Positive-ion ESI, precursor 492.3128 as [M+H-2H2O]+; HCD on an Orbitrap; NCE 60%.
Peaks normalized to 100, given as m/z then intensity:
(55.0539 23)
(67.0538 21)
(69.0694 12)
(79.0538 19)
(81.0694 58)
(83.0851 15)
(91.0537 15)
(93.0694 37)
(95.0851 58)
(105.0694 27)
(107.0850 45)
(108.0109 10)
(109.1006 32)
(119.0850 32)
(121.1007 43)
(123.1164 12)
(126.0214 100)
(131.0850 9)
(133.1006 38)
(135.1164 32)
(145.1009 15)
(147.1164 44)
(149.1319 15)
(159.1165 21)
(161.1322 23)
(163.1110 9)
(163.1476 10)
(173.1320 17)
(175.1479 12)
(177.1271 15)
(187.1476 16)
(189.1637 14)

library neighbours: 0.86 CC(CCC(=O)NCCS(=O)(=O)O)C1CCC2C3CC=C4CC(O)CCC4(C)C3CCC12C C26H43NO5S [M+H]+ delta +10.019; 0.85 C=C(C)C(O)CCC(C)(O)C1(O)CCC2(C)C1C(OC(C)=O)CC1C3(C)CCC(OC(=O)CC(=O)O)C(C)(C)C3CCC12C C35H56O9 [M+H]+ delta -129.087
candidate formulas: C29H50FNO2S2 (-0.1 ppm), C28H50Cl2F3N (-1.1 ppm), C24H51ClFN5S2 (+1.5 ppm), C28H49NO6S (-2.7 ppm); 53 CHNOPSFCl formulas within 5 ppm
formula: C28H49NO6S
groups: amide, alcohol, sulfonic acid, steroid-type tetracycle
smiles: CCC1C(O)C2C3CCC(C(C)CCC(=O)NCCS(=O)(=O)O)C3(C)CCC2C2(C)CCC(O)CC12
name: Tauro-Obeticholic acid
